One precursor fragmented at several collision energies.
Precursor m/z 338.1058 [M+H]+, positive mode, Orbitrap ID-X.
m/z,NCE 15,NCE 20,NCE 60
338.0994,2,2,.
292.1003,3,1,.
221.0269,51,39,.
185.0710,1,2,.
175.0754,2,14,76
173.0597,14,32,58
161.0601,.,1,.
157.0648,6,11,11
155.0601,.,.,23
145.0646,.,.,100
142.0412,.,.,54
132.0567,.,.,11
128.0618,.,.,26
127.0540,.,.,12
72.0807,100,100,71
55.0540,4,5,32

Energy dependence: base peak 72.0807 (C4H10N+) at low CE -> 145.0646 (C10H9O+) at high CE.
What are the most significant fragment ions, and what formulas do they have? 221.0269 C11H9O3S+; 157.0648 C11H9O+; 145.0646 C10H9O+; 142.0412 C10H6O+; 128.0618 C10H8+; 127.0540 C10H7+; 72.0807 C4H10N+; 55.0540 C4H7+
Formula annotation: C16H19NO5S
Elucidated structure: COc1ccc(S(=O)(=O)NC(C(=O)O)C(C)C)c2ccccc12
